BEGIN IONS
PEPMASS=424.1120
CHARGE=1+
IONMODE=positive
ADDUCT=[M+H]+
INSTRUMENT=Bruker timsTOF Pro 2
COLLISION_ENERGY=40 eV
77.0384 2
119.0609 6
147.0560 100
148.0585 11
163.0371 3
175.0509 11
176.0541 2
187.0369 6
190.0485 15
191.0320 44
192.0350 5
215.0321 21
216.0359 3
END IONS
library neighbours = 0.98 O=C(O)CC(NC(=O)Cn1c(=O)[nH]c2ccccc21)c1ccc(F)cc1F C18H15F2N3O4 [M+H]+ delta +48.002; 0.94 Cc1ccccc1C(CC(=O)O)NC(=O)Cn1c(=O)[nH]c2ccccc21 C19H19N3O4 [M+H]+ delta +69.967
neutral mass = 423.1042
candidate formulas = C14H28ClFNO6PS (-0.1 ppm), C19H16F3N3O5 (+1.2 ppm), C15H20F6NO4P (+3.1 ppm), C10H24ClFN7O4PS (+6.3 ppm), C11H24ClF2N7O2S2 (-10.0 ppm); 220 CHNOPSFCl formulas within 10 ppm
formula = C19H16F3N3O5
smiles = O=C(O)CC(NC(=O)Cn1c(=O)[nH]c2ccccc21)c1ccc(OC(F)(F)F)cc1
